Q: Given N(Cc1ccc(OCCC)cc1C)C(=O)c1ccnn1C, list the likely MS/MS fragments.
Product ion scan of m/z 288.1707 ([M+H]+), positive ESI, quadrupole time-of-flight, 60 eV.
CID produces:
<mass_to_charge>77.039 83.061 91.055 93.070 103.055 109.040 121.065</mass_to_charge>
<relInt>37 3 26 5 10 2 100</relInt>
<ann>"C6H5+" "C4H7N2+" "C7H7+" "C7H9+" "C8H7+" "C5H5N2O+" "C8H9O+"</ann>
